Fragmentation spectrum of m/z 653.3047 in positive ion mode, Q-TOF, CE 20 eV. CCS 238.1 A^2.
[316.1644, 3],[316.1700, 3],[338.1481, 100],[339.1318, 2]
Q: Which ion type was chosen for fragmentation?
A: [2M+Na]+
Q: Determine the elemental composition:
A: C17H21N3O3
Q: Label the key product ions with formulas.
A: 338.1481 C17H21N3NaO3+
